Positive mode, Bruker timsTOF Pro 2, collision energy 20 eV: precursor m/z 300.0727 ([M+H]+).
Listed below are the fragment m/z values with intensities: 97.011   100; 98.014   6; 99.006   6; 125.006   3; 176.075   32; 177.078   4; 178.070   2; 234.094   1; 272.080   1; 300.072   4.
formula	C13H17NO3S2
smiles	O=C(Cc1cccs1)N(C1CC1)C1CCS(=O)(=O)C1
name	N-cyclopropyl-N-(1,1-dioxo-1lambda6-thiolan-3-yl)-2-(thiophen-2-yl)acetamide
